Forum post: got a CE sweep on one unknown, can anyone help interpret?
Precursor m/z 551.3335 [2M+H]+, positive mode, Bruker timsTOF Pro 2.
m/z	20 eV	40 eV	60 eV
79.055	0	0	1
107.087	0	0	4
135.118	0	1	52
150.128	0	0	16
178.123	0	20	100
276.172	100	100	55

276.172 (C15H22N3O2+) rules the low-energy spectrum, and 178.123 (C11H16NO+) rules the high-energy one.
Propose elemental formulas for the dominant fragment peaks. 276.172 C15H22N3O2+, 178.123 C11H16NO+, 150.128 C10H16N+, 135.118 C10H15+
Give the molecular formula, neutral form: C15H21N3O2
Compound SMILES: Cc1nocc1NC(=O)N1CC2CC3CC(C2)CC1C3
